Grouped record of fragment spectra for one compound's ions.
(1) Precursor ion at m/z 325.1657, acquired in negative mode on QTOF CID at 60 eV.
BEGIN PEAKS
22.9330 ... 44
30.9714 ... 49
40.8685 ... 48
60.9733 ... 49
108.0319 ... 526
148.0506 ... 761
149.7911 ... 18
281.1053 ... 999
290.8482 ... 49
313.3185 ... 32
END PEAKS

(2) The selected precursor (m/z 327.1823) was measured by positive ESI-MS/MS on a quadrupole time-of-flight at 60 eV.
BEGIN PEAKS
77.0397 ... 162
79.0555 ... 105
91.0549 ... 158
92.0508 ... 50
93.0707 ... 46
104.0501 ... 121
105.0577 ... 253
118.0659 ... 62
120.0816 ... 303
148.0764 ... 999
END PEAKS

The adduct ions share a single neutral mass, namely 326.1730 from 325.1657 as [M-H]-; 326.1750 from 327.1823 as [M+H]+.
1. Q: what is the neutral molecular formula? C18H22N4O2
2. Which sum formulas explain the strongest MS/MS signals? from the [M-H]- precursor, 281.1053 C15H13N4O2-; 148.0506 C7H6N3O-; 108.0319 C5H4N2O-
3. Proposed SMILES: CN(C)c1ccc(C(=O)NCc2cc(=O)[nH]c(C3CCC3)n2)cc1
